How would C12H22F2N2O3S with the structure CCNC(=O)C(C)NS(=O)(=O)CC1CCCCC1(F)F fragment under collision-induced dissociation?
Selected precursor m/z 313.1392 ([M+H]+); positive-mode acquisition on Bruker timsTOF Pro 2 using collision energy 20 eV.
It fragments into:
dominant at m/z 113.076 [C7H10F+] / 117.103 [C5H13N2O+] / 163.054 [C5H11N2O2S+] / 313.140 [C12H23F2N2O3S+].
intermediate at m/z 93.070 [C7H9+] / 111.080 / 209.166 / 220.081 / 229.172 / 240.087 [C9H16F2NO2S+] / 273.127 [C12H21N2O3S+] / 293.133 [C12H22FN2O3S+].
minor at m/z 83.085 [C6H11+] / 100.076 [C5H10NO+] / 136.112 / 156.120 / 159.045 / 165.049.
Ion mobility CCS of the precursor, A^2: 167.9
